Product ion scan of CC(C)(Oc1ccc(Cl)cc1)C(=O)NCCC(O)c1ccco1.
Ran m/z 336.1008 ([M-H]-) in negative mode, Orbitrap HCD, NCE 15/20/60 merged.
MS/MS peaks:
- over 30%: 250.063 [C13H13ClNO2-]; 126.995
- 5 to 30%: 182.037; 103.039; 126.011; 43.018 [C2H3O-]; 41.003 [C2HO-]; 84.045 [C4H6NO-]
- up to 5%: 67.018 [C4H3O-]
